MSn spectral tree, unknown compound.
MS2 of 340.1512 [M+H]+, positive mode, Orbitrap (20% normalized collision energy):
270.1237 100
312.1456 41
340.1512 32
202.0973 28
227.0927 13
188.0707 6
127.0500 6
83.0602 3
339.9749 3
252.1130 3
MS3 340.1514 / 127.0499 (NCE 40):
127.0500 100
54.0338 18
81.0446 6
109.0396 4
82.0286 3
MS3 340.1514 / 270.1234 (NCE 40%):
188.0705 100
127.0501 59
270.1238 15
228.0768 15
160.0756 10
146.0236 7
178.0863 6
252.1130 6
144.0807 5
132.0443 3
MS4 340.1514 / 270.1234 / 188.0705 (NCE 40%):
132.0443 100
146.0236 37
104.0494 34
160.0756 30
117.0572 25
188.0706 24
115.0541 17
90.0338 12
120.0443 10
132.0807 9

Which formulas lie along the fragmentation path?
C16H18N7O2+, minus CH2N4 gives C15H16N3O2+, minus C4H6N2 gives C11H10NO2+
Formula: C16H17N7O2
Smiles: Cn1ccnc1C(=O)c1cccc(NC(=O)CCCn2cnnn2)c1
